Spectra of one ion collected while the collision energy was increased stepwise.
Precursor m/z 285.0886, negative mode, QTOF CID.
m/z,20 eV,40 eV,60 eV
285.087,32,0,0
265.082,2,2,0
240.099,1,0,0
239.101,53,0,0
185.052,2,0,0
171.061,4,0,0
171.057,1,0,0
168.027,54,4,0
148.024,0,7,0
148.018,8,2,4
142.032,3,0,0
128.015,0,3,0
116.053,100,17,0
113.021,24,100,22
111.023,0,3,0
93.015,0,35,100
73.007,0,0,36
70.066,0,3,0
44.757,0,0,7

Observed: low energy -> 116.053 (C5H10NS-) base peak; high energy -> 93.015 (C6H2F-) base peak.
- How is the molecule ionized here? [M-H]-
- Formula: C13H16F2N2OS
- Connectivity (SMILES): O=C(NCc1cc(F)ccc1F)NC1CCSCC1
- Name: 3-[(2,5-difluorophenyl)methyl]-1-(thian-4-yl)urea
